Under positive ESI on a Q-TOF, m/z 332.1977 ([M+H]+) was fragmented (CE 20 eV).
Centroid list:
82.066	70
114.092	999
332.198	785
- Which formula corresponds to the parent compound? C18H25N3O3
- Major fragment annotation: 114.092 C6H12NO+, 82.066 C5H8N+
- Suggested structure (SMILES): COC1CC(C(=O)NCc2cccc(N3CCCC3=O)c2)N(C)C1
